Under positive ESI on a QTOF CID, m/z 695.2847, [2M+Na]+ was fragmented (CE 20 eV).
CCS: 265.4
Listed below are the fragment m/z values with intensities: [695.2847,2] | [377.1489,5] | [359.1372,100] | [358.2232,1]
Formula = C20H20N2O3
Fragments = 359.1372 C20H20N2NaO3+
